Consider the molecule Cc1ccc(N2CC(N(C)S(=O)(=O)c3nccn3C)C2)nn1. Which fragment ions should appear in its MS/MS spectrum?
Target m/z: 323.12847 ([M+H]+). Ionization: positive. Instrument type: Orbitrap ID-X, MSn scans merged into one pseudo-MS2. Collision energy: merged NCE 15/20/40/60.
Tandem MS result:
# MZ	Abundance	ion
83.06009	0.09	C4H7N2+
110.07119	0.12	C5H8N3+
122.07100	0.11	C6H8N3+
148.08673	0.41	C8H10N3+
150.10249	0.17	C8H12N3+
216.12445	0.31
259.16660	1.00
323.12842	0.17	C13H19N6O2S+
